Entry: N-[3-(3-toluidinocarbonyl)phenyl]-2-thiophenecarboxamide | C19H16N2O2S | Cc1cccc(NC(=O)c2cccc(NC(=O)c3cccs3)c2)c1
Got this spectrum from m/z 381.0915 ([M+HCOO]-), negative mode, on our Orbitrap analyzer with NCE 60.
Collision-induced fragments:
+++ (above 30% of base peak): 251.0827 [C15H11N2O2-],92.0501 [C6H6N-],82.9956 [C4H3S-]
++ (5-30%): 132.0451 [C8H6NO-],118.0295 [C7H4NO-],41.9980 [CNO-]
+ (below 5%): 208.0765 [C14H10NO-],56.9799
